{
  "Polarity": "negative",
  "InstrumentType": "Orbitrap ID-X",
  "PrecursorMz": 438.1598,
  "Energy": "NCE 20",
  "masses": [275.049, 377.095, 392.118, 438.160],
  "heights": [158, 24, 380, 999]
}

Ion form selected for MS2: [M-H]-
Which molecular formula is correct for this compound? C22H25N5O3S
Neutral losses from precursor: C2H6O (ethanol) to 392.118
Structural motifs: ester, methoxy, benzene ring, pyridine, indole, piperazine
Best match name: ETHYL 5-METHOXY-3-{[4-(PYRIDIN-2-YL)PIPERAZINE-1-CARBOTHIOYL]AMINO}-1H-INDOLE-2-CARBOXYLATE
Structure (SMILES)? O(C)c1ccc2[nH]c(C(=O)OCC)c(NC(=S)N3CCN(c4ccccn4)CC3)c2c1
